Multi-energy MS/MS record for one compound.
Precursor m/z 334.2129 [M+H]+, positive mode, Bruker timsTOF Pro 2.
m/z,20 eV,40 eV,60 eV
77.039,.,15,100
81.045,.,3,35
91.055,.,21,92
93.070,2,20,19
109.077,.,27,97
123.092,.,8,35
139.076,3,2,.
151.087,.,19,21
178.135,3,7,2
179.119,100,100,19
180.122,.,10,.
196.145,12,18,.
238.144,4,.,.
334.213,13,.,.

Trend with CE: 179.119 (C10H15N2O+) dominant early, 77.039 (C6H5+) dominant late.
Key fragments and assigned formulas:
196.145 C10H18N3O+; 179.119 C10H15N2O+; 151.087 C8H11N2O+; 123.092 C7H11N2+; 109.077 C6H9N2+; 93.070 C7H9+; 91.055 C7H7+; 81.045 C4H5N2+
Molecular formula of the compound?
C18H27N3O3
Compound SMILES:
n1(CC)cc(C2OCCCC2NC(=O)C2CC23CCOCC3)cn1
Name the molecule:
N-[(2R,3S)-2-(1-ethyl-1H-pyrazol-4-yl)oxan-3-yl]-6-oxaspiro[2.5]octane-1-carboxamide
